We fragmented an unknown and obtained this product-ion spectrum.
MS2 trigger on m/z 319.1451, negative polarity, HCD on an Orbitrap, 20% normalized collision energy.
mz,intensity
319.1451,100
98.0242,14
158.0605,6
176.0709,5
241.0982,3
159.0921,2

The [M-H]- assignment implies a neutral mass of 319.1451 + 1.0073 = 320.1524 Da.
Mass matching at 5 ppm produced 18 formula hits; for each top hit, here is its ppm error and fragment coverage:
C20H20N2O2 -0.3 ppm, 100%
C11H22FN6O2P -0.7 ppm, 80%
C17H21FN2O3 -3.9 ppm, 100%
Tied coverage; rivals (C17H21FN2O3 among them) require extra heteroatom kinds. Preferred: C20H20N2O2, -0.3 ppm, RDBE 12.
Interpretation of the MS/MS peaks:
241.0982 C14H13N2O2-, loss of benzene (C6H6)
176.0709 C10H10NO2-, loss of C10H9N
158.0605 C10H8NO-, loss of C10H11NO
98.0242 C4H4NO2-, loss of C16H15N
Fragment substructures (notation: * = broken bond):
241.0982 *C(=O)CCC(=O)NCCc1c[nH]c2ccccc12
176.0709 *NC(=O)CCC(=O)c1ccccc1
98.0242 *NC(=O)CCC(*)=O
Formula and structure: C20H20N2O2; O=C(CCC(=O)c1ccccc1)NCCc1c[nH]c2ccccc12
